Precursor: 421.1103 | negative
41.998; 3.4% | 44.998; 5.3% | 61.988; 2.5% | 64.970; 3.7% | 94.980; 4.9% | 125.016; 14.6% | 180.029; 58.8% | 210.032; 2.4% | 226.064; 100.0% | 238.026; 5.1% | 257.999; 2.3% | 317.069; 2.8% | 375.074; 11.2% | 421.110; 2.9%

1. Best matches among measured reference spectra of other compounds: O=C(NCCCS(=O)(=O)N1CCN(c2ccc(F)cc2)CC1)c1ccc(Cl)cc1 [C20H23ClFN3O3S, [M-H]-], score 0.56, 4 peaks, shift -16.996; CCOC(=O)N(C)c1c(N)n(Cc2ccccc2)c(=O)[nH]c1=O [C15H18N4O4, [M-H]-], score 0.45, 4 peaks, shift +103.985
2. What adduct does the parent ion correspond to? [M-H]-
3. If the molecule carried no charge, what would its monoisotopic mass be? 422.1179
4. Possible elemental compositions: C19H23ClN4O3S (-0.9 ppm), C13H27O13P (-3.2 ppm), C16H30Cl2F2N2S2 (-4.7 ppm); 116 CHNOPSFCl formulas within 5 ppm
5. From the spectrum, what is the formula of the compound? C19H23ClN4O3S
6. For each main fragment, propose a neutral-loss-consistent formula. 64.970 HO2S-; 41.998 CNO-
7. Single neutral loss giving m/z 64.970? C19H21ClN4O
8. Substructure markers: 41.998 = cyanate
9. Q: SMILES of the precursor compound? O=C(Cc1ccccc1Cl)NCCS(=O)(=O)N1CCN(c2ccccn2)CC1
10. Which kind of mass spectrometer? Orbitrap ID-X
11. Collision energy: NCE 20%
